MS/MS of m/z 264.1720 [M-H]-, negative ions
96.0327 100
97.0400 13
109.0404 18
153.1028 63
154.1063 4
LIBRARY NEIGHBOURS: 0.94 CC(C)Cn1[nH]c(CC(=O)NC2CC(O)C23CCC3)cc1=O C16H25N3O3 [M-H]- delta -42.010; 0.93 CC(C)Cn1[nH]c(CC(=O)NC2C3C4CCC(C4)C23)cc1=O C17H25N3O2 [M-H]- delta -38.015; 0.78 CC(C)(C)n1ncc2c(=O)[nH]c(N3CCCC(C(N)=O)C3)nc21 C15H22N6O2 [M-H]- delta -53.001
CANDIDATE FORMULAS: C14H23N3O2 (+0.9 ppm), C12H28NO3P (-5.3 ppm), C13H28ClNO2 (-6.0 ppm); 7 CHNOPSFCl formulas within 10 ppm
FORMULA: C14H23N3O2
SMILES: CC(C)Cn1[nH]c(CC(=O)NC2CCCC2)cc1=O
INSTRUMENT: Bruker timsTOF Pro 2
COLLISION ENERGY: 40 eV
CCS: 247.2
